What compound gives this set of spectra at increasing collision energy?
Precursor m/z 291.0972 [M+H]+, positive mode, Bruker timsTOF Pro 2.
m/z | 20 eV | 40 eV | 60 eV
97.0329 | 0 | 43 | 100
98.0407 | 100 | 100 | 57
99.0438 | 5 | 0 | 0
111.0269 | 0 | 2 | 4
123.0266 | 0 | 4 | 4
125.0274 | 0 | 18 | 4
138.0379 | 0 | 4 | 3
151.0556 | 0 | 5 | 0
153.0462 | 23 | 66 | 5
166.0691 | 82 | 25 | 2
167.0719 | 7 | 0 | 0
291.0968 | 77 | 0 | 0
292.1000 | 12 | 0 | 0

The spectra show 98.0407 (C5H5FN+) as the strongest signal at low energy, with 97.0329 (C5H4FN+) taking its place at high energy.
1. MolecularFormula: C15H15FN2OS
2. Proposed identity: 4-{4-ethyl-4H,5H,6H,7H-thieno[3,2-c]pyridine-5-carbonyl}-3-fluoropyridine
3. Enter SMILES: CCC1c2ccsc2CCN1C(=O)c1ccncc1F
